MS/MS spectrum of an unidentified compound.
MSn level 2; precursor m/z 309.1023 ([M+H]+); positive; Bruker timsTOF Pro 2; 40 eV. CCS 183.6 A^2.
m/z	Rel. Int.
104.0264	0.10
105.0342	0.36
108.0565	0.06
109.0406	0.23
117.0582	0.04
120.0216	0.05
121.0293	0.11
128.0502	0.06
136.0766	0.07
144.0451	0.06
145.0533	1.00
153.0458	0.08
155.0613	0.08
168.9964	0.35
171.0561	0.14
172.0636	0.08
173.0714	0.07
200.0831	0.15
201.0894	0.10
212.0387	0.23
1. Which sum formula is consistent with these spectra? C13H16N4O3S
2. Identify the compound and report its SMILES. CCNS(=O)(=O)c1cccc(C(=O)Nc2cnn(C)c2)c1
